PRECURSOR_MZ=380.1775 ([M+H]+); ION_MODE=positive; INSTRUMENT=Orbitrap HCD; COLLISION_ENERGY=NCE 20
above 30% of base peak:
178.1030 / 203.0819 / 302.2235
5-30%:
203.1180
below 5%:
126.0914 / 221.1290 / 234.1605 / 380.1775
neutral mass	379.1696
formula	C22H22FN3O2
fragments	203.0819 C11H11N2O2+; 178.1030 C11H13FN+; 126.0914 C7H12NO+
rdbe	13
smiles	O=C(CCCc1ccc2[nH]c(=O)[nH]c2c1)N1CC2(CCC2)c2c(F)cccc21
